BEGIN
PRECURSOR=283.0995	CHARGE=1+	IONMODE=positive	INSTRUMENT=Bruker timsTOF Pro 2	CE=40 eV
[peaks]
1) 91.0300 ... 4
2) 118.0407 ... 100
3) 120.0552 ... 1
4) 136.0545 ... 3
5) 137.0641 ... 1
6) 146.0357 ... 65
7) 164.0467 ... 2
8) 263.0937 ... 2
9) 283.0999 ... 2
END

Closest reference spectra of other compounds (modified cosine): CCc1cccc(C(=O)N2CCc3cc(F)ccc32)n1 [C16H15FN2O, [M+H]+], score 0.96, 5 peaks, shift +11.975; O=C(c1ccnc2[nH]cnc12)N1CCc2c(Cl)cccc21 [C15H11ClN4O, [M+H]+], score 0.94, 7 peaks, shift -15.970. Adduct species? [M+H]+. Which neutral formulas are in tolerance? C7H13ClF2N8 (+0.9 ppm), C15H11FN4O (+1.9 ppm), C8H19N4O3PS (+2.4 ppm); 31 CHNOPSFCl formulas within 10 ppm. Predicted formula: C15H11FN4O. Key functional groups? amide, benzene ring, pyridine, imidazole, aryl fluoride. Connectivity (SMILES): O=C(c1ccnc2nc[nH]c12)N1CCc2ccc(F)cc21. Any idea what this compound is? 6-fluoro-1-{3H-imidazo[4,5-b]pyridine-7-carbonyl}-2,3-dihydro-1H-indole.
